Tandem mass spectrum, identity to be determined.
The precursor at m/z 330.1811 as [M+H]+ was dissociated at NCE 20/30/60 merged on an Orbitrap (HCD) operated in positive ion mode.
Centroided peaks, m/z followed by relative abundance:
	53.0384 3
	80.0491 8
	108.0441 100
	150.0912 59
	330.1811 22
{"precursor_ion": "C18H24N3O3+", "fragments": "150.0912 C9H12NO+; 108.0441 C6H6NO+; 80.0491 C5H6N+; 53.0384 C4H5+", "formula": "C18H23N3O3", "rdbe": "9", "smiles": "c1nc(OCCC)ccc1CN1CCC(NC(=O)c2ccoc2)C1", "name": "N-{1-[(6-PROPOXYPYRIDIN-3-YL)METHYL]PYRROLIDIN-3-YL}FURAN-3-CARBOXAMIDE"}
